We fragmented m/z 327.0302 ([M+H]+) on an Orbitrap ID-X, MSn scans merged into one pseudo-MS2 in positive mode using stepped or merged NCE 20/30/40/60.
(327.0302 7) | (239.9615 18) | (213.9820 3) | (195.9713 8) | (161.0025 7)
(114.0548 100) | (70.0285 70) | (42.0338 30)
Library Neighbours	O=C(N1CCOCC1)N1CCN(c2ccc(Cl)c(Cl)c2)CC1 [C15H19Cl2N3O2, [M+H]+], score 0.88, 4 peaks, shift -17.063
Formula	C14H12Cl2N2O3
Fragments	114.0548 C5H8NO2+, 70.0285 C3H4NO+, 42.0338 C2H4N+
Smiles	C(=O)(Oc1c(Cl)cc(Cl)c2cccnc12)N1CCOCC1
